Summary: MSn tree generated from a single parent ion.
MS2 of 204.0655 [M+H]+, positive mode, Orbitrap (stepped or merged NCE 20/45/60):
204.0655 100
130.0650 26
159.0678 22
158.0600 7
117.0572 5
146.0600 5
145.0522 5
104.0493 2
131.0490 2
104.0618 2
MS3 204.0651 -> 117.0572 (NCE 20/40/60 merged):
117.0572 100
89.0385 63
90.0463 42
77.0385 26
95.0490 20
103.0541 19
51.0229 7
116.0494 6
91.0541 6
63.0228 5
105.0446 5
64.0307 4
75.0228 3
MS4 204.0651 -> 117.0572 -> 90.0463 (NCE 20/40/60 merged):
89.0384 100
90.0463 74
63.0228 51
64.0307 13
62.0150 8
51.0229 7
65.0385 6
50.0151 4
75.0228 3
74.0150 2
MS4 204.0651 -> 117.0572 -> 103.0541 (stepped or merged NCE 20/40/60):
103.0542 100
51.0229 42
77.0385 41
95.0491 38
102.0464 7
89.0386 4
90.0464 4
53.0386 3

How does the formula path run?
C11H10NO3+ -(C3H3O3)-> C8H7N+ -(CHN)-> C7H6+
C11H10NO3+ -(C3H3O3)-> C8H7N+ -(N)-> C8H7+
1. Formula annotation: C11H9NO3
2. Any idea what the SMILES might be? O=C(O)Cn1ccc(=O)c2ccccc21
